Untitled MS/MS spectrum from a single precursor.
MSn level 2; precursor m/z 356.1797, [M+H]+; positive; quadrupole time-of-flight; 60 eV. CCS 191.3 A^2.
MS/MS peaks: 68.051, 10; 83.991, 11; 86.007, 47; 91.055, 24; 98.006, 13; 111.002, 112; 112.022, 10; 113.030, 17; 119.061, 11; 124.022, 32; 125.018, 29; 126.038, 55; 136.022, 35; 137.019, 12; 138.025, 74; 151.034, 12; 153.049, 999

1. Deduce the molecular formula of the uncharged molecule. C20H25N3OS
2. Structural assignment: C1CCC(C(=O)NC2CCC(c3ccccc3)CC2)N1c1nccs1
